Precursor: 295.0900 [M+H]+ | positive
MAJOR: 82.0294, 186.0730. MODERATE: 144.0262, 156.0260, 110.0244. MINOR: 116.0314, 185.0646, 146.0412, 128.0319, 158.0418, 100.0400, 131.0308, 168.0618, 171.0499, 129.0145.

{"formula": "C14H12F2N2O3", "groups": "amide; benzene ring; aryl fluoride", "smiles": "C(=O)(Cc1ccon1)N1CC(C)Oc2cc(F)c(F)cc21", "name": "1-(6,7-difluoro-2-methyl-3,4-dihydro-2H-1,4-benzoxazin-4-yl)-2-(1,2-oxazol-3-yl)ethan-1-one", "instrument": "Bruker timsTOF Pro 2", "collision_energy": "40 eV"}
